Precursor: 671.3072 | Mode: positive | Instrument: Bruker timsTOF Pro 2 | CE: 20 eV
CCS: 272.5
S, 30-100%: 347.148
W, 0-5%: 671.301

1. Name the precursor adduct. [2M+Na]+
2. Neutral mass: 324.1586
3. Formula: C18H20N4O2
4. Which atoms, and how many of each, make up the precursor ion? C36H40N8NaO4+
